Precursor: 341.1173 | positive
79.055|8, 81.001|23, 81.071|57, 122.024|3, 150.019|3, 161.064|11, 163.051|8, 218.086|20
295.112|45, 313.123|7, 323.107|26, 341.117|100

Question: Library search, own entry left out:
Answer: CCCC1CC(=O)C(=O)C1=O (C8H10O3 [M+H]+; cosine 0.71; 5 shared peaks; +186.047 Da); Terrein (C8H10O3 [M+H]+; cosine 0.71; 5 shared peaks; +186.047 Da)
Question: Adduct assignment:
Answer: [M+H]+
Question: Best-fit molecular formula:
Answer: C15H20N2O5S
Question: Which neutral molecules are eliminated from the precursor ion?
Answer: H2O (water) to 323.107, CH2O2 (formic acid (or H2O + CO)) to 295.112
Question: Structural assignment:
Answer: CN(C(=O)c1ccc(C(=O)O)nc1)C1CCCCC1S(C)(=O)=O
Question: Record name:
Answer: 5-[(2-methanesulfonylcyclohexyl)(methyl)carbamoyl]pyridine-2-carboxylic acid
Question: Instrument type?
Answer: Bruker timsTOF Pro 2
Question: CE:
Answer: stepped 20/40/60 eV
Question: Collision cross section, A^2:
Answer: 176.6
